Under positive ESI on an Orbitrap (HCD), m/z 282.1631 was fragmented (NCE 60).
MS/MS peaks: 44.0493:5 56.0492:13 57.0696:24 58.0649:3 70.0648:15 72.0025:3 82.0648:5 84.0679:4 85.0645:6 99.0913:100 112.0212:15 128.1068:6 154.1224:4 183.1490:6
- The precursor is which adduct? [M+H]+
- Formula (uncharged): C14H23N3OS
- Give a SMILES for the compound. CCCCC(=O)N1CCN(Cc2nc(C)cs2)CC1
